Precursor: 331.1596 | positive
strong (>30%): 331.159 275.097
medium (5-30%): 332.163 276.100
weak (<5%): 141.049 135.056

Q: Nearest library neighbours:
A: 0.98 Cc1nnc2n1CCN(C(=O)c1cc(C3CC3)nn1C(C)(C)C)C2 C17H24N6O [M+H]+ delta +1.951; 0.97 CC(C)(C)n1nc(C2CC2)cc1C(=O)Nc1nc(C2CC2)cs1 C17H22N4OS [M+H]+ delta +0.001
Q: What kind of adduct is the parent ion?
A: [M+H]+
Q: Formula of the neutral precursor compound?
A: C17H22N4OS
Q: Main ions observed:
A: 275.097 C13H15N4OS+; 141.049 C6H9N2S+; 135.056 C7H7N2O+
Q: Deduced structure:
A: CC(C)(C)n1nc(C(=O)Nc2nc(C3CC3)cs2)cc1C1CC1
Q: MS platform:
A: Bruker timsTOF Pro 2
Q: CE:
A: 20 eV
Q: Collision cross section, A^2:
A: 184.8
